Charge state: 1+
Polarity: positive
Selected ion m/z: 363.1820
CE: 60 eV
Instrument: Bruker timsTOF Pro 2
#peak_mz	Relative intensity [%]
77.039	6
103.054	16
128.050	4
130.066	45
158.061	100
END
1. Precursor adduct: [M+H]+
2. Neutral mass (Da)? 362.1743
3. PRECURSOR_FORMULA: C21H23N4O2+
4. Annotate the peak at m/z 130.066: C9H8N+
5. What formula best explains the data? C21H22N4O2
6. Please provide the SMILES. Cn1cc(C(=O)N2CCC(C(=O)Nc3ccccn3)CC2)c2ccccc21
